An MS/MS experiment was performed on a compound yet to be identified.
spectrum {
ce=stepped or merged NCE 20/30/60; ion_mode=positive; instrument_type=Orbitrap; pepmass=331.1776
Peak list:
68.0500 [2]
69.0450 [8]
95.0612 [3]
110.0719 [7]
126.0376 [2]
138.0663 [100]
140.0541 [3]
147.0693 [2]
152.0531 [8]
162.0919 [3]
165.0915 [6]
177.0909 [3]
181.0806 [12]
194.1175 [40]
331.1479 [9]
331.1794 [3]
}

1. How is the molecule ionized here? [M+H]+
2. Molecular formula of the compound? C17H22N4O3
3. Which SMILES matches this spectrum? COc1cc2c(cc1OC)CN(C(=O)Nc1cc(C)nn1C)CC2
4. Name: N-(1,3-dimethyl-1H-pyrazol-5-yl)-6,7-dimethoxy-1,2,3,4-tetrahydroisoquinoline-2-carboxamide
